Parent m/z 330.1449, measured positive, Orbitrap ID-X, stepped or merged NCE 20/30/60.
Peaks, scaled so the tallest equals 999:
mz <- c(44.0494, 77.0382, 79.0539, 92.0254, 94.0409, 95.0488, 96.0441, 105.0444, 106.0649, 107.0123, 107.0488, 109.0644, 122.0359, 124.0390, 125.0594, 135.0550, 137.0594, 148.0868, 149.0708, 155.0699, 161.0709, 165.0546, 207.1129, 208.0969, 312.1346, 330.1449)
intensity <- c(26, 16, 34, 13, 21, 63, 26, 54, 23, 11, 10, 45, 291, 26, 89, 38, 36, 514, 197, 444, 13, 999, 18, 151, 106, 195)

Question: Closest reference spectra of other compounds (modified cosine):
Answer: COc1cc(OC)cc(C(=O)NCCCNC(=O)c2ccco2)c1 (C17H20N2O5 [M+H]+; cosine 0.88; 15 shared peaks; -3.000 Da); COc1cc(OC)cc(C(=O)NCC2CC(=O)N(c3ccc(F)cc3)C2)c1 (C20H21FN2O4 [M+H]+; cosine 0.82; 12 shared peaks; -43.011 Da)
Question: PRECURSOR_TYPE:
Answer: [M+H]+
Question: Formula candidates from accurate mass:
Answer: C17H19N3O4 (+0.2 ppm), C10H19N9O2S (-1.9 ppm), C14H23ClF3NO2 (+2.1 ppm), C11H28N3O2PS2 (+4.8 ppm), C15H24NO5P (-4.8 ppm); 25 CHNOPSFCl formulas within 5 ppm
Question: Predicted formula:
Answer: C17H19N3O4
Question: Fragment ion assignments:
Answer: 165.0546 C9H9O3+; 149.0708 C8H9N2O+; 148.0868 C8H10N3+
Question: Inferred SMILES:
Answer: n1ccccc1C(=O)NCCNC(=O)c1cc(OC)cc(OC)c1
Question: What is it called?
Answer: N-{2-[(3,5-dimethoxybenzoyl)amino]ethyl}-2-pyridinecarboxamide
